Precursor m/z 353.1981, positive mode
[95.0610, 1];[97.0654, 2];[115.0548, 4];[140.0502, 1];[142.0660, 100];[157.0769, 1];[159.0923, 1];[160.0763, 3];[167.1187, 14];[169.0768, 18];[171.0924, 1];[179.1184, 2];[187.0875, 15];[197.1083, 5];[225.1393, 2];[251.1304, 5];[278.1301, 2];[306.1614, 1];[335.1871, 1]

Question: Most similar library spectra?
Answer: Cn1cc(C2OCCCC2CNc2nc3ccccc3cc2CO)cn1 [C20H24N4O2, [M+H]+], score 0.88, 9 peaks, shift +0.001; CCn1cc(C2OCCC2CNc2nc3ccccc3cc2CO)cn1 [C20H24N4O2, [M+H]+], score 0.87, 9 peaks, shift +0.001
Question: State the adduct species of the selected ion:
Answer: [M+H]+
Question: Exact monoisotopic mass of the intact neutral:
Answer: 352.1899
Question: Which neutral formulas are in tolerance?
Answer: C20H24N4O2 (+2.5 ppm), C15H25ClN8 (+5.0 ppm), C15H30FN2O4P (-5.4 ppm), C14H29ClN4O4 (+8.8 ppm); 38 CHNOPSFCl formulas within 10 ppm
Question: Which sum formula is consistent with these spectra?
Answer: C20H24N4O2
Question: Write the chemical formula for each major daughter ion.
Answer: 187.0875 C11H11N2O+, 169.0768 C11H9N2+, 142.0660 C10H8N+
Question: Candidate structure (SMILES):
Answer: c12ccccc1cc(CO)c(NCC1CCCOC1c1ccnn1C)n2
Question: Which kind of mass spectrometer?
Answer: Bruker timsTOF Pro 2
Question: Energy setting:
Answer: 40 eV
Question: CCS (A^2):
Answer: 180.2
